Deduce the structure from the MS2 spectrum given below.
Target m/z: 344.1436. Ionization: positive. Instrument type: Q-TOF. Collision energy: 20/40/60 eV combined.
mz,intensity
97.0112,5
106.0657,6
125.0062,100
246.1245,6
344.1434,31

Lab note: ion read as [M+H]+, so M = 344.1436 - 1.0073 = 343.1363 Da.
Accurate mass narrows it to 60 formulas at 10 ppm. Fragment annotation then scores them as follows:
C11H21N9S2 +0.6 ppm, 100%
C18H21N3O2S +2.6 ppm, 100%
C10H17N9O5 +3.1 ppm, 100%
Tie-break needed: C18H21N3O2S = C11H21N9S2 on fragment coverage. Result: C18H21N3O2S (+2.6 ppm, RDBE 10).
Formulas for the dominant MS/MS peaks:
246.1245 C13H16N3O2+, loss of C5H6S
125.0062 C6H5OS+, loss of C12H17N3O
106.0657 C7H8N+, loss of C11H14N2O2S
97.0112 C5H5S+, loss of C13H17N3O2
Fragments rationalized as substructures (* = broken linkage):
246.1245 *C(=O)N1CCN(C(=O)c2ncccc2CC)CC1
125.0062 *C(=O)c1ccc(C)s1
106.0657 *c1ncccc1CC
97.0112 *c1ccc(C)s1
Spectrum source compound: s1c(C)ccc1C(=O)N1CCN(C(=O)c2ncccc2CC)CC1, C18H21N3O2S.
